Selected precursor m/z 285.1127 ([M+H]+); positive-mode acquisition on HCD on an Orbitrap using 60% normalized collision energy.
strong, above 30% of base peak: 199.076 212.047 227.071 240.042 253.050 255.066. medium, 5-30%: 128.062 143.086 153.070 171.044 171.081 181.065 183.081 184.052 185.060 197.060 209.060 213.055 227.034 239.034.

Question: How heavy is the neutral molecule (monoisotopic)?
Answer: 284.1049
Question: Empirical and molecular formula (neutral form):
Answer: C17H16O4
Question: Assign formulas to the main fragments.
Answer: 255.066 C15H11O4+; 240.042 C14H8O4+; 227.071 C14H11O3+; 212.047 C13H8O3+; 199.076 C13H11O2+; 197.060 C13H9O2+; 181.065 C13H9O+; 171.044 C11H7O2+
Question: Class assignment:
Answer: Phenylpropanoids and polyketides > Coumarins and derivatives > Furanocoumarins
Question: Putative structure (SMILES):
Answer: C=CC(C)(C)c1c2ccoc2c(OC)c2oc(=O)ccc12
Question: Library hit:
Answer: Benahorin
Question: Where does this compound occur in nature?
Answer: Ruta pinnata
